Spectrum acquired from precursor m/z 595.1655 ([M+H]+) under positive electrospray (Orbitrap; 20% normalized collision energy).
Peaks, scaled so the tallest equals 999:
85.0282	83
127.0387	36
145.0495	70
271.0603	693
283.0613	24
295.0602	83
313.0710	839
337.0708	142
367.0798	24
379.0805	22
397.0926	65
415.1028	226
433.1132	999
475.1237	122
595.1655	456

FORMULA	C27H30O15
SMILES	O=c1cc(-c2ccc(O)cc2)oc2c(C3OC(CO)C(O)C(O)C3OC3OC(CO)C(O)C(O)C3O)c(O)cc(O)c12
